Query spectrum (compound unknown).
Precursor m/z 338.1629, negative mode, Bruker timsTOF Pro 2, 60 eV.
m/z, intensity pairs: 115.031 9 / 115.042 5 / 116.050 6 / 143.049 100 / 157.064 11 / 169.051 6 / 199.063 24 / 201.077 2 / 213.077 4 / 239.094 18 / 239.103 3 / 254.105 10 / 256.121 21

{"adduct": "[M-H]-", "fragments": "256.121 C13H14N5O-, 254.105 C13H12N5O-, 239.094 C13H11N4O-, 199.063 C10H7N4O-, 169.051 C9H5N4-, 157.064 C11H9O-, 143.049 C10H7O-, 115.031 C7H3N2-", "formula": "C18H21N5O2", "rdbe": "11", "smiles": "CC1CC1C(=O)NC1CCN(C(=O)c2ccc(-c3ncn[nH]3)cc2)C1"}
